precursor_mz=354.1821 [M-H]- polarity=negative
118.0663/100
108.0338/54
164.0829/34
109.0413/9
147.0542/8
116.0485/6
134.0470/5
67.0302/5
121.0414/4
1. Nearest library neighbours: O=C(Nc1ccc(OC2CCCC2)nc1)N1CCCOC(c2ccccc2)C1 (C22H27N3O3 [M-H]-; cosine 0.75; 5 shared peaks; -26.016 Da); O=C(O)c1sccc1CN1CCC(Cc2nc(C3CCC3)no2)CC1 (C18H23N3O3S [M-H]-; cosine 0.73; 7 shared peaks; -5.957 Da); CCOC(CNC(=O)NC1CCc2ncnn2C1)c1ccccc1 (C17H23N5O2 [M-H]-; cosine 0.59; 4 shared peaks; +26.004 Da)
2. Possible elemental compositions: C20H25N3O3 (-0.6 ppm), C16H29F3NO2P (+1.6 ppm), C13H30N3O6P (+6.1 ppm), C12H26FN5O6 (+7.5 ppm); 44 CHNOPSFCl formulas within 10 ppm
3. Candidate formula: C20H25N3O3
4. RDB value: 10
5. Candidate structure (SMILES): O=C(O)c1ccccc1CN1CCC(Cc2nc(C3CCC3)no2)CC1
6. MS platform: Bruker timsTOF Pro 2
7. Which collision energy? 60 eV
8. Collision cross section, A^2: 198.7
